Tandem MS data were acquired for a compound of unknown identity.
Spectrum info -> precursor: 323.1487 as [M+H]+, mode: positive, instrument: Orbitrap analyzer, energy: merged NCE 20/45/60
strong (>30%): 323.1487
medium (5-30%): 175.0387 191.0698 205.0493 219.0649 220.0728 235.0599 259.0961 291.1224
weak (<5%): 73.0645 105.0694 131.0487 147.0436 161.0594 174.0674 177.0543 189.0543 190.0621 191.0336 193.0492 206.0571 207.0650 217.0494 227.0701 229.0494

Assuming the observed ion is [M+H]+, M is 323.1487 - 1.0073 = 322.1414 Da.
Mass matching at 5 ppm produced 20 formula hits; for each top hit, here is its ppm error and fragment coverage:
C15H24F2O3S 0.0 ppm, 79%
C17H22O6 -0.7 ppm, 90%
C10H19FN6O5 +4.1 ppm, 75%
Formula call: C17H22O6 | -0.7 ppm | RDBE 7
Annotated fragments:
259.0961 C15H15O4+, loss of C2H8O2
235.0599 C12H11O5+, loss of C5H12O
219.0649 C12H11O4+, loss of C5H12O2
205.0493 C11H9O4+, loss of C6H14O2
191.0698 C11H11O3+, loss of C6H12O3
Fragment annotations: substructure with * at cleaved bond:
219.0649 *Cc1c(OC)cc2oc(=O)ccc2c1OC
205.0493 *c1c(OC)cc2oc(=O)ccc2c1OC
Natural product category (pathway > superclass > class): Shikimates and Phenylpropanoids; Coumarins
Best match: 6-[(2S)-2-hydroxy-3-methoxy-3-methylbutyl]-5,7-dimethoxychromen-2-one (C17H22O6), SMILES CC(C)(OC)C(O)Cc1c(OC)cc2oc(=O)ccc2c1OC
